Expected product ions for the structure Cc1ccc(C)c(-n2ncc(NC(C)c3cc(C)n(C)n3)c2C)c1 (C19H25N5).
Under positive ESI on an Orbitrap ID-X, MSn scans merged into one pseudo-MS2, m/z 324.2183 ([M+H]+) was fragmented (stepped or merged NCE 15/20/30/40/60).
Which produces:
{202.134, 0.41} [C12H16N3+] {185.107, 0.23} [C12H13N2+] {170.084, 0.07} [C11H10N2+] {158.096, 0.21} {146.096, 0.05} {143.073, 0.08} {123.092, 1.00} [C7H11N2+] {115.054, 0.05} {105.070, 0.10} [C8H9+] {82.065, 0.05} {82.053, 0.04} [C4H6N2+] {80.049, 0.05} [C5H6N+] {67.042, 0.08} {56.049, 0.09} {55.054, 0.04} {42.034, 0.10} [C2H4N+].
